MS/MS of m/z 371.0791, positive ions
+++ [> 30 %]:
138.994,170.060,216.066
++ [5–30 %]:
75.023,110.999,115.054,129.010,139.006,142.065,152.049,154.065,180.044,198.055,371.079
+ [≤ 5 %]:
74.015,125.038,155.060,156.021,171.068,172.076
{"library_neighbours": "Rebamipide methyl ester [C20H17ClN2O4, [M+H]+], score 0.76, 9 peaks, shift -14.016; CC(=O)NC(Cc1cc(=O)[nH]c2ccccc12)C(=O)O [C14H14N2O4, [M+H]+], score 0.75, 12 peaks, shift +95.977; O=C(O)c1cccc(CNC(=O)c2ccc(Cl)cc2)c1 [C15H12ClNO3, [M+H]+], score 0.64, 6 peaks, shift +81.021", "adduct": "[M+H]+", "neutral_mass": "370.0720", "formula": "C19H15ClN2O4", "fragments": "216.066 C12H10NO3+, 170.060 C11H8NO+, 138.994 C7H4ClO+", "smiles": "c1cccc2c(CC(NC(=O)c3ccccc3Cl)C(=O)O)cc(=O)[nH]c12", "instrument": "Orbitrap ID-X, MSn scans merged into one pseudo-MS2", "collision_energy": "merged NCE 20/30/40/60"}
